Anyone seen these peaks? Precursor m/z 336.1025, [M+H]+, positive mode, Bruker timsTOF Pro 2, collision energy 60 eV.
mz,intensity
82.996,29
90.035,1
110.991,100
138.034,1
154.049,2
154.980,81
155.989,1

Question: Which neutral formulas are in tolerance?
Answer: C12H15F6NO3 (-1.2 ppm), C15H17N3O4S (+3.7 ppm), C10H18ClN7O2S (+6.3 ppm); 78 CHNOPSFCl formulas within 10 ppm
Question: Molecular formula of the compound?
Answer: C15H17N3O4S
Question: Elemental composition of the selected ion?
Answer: C15H18N3O4S+
Question: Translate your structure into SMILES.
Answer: C(C)(C)C(NC(=O)c1ccc(C(=O)O)s1)c1nc(C2CC2)no1
